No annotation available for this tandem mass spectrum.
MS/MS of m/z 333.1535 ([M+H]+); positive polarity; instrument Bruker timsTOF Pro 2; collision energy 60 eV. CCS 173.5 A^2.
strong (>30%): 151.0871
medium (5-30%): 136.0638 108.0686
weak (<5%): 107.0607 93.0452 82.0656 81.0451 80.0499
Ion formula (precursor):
C14H20F3N4O2+
What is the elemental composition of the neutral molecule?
C14H19F3N4O2
Rings/DBs:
6
Anyone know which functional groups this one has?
amide; pyrrolidine; pyrazole; trifluoromethyl
Please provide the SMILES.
CC(C)c1cc(C(=O)N2CC(C(N)=O)C(C(F)(F)F)C2)nn1C
